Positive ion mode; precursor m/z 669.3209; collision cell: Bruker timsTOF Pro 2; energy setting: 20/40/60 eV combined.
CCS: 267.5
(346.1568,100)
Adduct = [2M+Na]+
Formula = C16H25N3O2S
Rdbe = 6
